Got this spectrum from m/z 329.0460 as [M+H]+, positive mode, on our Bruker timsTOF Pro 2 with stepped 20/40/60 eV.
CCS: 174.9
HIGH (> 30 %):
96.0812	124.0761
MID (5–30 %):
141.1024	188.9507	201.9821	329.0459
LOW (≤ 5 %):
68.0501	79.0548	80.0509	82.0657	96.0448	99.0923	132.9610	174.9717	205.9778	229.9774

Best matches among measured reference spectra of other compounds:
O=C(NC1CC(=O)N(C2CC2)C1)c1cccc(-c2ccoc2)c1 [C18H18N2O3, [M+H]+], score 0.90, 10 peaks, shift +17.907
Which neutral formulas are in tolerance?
C14H14Cl2N2O3 (+1.8 ppm), C9H16N2O7S2 (-3.6 ppm), C15H14F2O2S2 (-4.9 ppm), C10H18ClN2O4PS (-8.0 ppm); 114 CHNOPSFCl formulas within 10 ppm
Molecular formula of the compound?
C14H14Cl2N2O3
Which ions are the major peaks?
201.9821 C8H6Cl2NO+, 188.9507 C7H3Cl2O2+, 141.1024 C7H13N2O+, 124.0761 C7H10NO+, 96.0812 C6H10N+
Substructures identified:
amide; lactam; phenol; benzene ring; aryl chloride
Suggested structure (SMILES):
N1(C2CC2)CC(NC(=O)c2c(O)cc(Cl)cc2Cl)CC1=O
